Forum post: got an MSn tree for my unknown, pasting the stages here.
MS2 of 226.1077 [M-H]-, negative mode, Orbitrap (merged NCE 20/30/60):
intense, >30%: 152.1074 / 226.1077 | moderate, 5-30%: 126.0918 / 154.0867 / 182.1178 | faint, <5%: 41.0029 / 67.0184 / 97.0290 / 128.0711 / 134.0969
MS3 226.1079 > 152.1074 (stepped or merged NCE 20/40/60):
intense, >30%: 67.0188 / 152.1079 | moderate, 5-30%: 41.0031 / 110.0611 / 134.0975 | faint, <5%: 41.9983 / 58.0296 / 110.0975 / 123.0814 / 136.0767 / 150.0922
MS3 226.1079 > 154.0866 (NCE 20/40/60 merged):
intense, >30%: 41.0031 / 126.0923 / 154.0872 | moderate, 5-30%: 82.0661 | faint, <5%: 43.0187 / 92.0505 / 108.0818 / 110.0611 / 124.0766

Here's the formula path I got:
C11H16NO4- -(C2H2O3)-> C9H14NO-
C11H16NO4- -(C3H4O2)-> C8H12NO2-
So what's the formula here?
C11H17NO4
In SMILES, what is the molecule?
O=C(O)C1CCCCN1C(=O)C1CCCO1
State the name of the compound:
1-(oxolane-2-carbonyl)piperidine-2-carboxylic acid
